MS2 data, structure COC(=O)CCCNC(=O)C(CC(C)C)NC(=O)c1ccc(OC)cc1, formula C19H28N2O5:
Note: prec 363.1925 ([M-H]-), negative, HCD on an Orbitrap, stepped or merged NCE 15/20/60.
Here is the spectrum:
[41.9979, 10]
[84.0447, 41]
[108.0208, 4]
[118.0289, 17]
[120.0206, 4]
[188.0338, 19]
[231.0884, 15]
[246.1122, 100]
